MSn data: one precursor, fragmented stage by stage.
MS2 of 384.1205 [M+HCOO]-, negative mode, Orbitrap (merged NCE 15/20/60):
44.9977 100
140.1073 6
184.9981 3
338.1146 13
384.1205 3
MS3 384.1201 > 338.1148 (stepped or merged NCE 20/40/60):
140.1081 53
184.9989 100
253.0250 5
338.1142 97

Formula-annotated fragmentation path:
C17H20F2N3O3S- -(CH2O2)-> C16H18F2N3OS-
{"formula": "C16H19F2N3OS", "smiles": "CC(C)(C)NC(=O)C1CCN(c2nc3c(F)cc(F)cc3s2)C1", "name": "N-tert-butyl-1-(4,6-difluoro-1,3-benzothiazol-2-yl)pyrrolidine-3-carboxamide"}
